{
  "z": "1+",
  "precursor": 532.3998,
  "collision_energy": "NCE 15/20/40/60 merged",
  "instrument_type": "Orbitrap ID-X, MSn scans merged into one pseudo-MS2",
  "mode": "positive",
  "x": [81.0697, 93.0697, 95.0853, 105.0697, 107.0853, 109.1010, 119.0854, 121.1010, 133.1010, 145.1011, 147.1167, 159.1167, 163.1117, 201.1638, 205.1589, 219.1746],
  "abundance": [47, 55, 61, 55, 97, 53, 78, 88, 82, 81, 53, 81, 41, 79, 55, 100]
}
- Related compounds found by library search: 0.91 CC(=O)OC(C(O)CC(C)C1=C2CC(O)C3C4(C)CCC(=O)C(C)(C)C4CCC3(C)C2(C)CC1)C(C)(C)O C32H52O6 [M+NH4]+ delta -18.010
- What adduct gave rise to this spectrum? [M+NH4]+
- What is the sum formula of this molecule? C32H50O5
- In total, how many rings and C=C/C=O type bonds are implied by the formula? 8
- Assigned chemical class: Triterpenoids
- Functional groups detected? ester; ketone; alcohol; epoxide; steroid-type tetracycle
- Propose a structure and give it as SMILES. C12(C)CCC(C(C)CC(OC(C)=O)C3OC3(C)C)=C1CC(O)C1C3(C)CCC(=O)C(C)(C)C3CCC12C
- Exam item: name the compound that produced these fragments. Alisol B 23-acetate
- Which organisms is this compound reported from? Alisma plantago-aquatica, Alisma lanceolatum
